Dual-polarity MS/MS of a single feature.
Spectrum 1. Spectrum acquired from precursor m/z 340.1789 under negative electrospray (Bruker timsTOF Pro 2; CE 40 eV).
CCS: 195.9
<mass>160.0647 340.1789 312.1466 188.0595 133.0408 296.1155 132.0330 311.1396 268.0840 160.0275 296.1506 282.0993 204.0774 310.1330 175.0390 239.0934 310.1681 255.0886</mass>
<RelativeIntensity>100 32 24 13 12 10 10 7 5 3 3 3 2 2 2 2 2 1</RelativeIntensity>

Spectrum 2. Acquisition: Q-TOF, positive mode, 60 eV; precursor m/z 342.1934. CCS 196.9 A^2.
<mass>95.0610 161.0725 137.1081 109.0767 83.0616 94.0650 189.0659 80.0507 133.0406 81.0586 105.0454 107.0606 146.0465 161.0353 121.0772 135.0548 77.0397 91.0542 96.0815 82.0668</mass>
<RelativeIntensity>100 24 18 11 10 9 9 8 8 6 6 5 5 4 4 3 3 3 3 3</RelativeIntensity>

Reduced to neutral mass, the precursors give 341.1862 from 340.1789 as [M-H]-, 341.1861 from 342.1934 as [M+H]+.
{"formula": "C18H23N5O2", "fragments": "from the [M+H]+ precursor, 189.0659 C10H9N2O2+, 161.0725 C9H9N2O+, 137.1081 C8H13N2+, 95.0610 C5H7N2+, 83.0616 C4H7N2+", "smiles": "CCn1c(=O)[nH]c2ccc(C(=O)NC(c3cnn(C)c3)C(C)C)cc21"}
